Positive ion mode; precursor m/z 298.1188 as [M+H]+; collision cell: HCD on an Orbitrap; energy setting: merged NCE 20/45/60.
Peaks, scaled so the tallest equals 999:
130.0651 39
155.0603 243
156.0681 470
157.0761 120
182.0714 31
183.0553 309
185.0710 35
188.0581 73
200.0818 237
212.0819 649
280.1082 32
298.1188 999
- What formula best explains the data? C16H15N3O3
- Deduced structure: O=C(NCC1(C(=O)O)CC1)c1ccc(-c2ccccn2)nc1
